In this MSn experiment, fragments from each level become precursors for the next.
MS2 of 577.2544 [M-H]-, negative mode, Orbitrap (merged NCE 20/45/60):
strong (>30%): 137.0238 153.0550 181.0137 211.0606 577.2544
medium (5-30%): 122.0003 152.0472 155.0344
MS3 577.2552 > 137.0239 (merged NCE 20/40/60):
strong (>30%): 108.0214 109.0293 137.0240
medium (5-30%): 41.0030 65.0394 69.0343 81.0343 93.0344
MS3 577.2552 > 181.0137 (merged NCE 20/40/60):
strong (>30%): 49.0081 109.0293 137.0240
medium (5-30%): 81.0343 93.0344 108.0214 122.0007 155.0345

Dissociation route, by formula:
C32H37N2O8- -(C25H32N2O5)-> C7H5O3-
Question: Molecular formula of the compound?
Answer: C32H38N2O8
Question: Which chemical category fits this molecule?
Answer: Alkaloids and derivatives > Yohimbine alkaloids
Question: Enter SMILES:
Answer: COC(=O)C1C2CC3c4[nH]c5ccccc5c4CCN3CC2CC(OC(=O)c2cc(OC)c(OC)c(OC)c2)C1OC
Question: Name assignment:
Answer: Deserpidine
Question: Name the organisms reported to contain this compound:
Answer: Rauvolfia tetraphylla, Rauvolfia serpentina
